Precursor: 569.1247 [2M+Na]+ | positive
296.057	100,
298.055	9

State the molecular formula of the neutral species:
C11H15NO5S
Which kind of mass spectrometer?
Bruker timsTOF Pro 2
Energy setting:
20 eV
CCS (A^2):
210.4
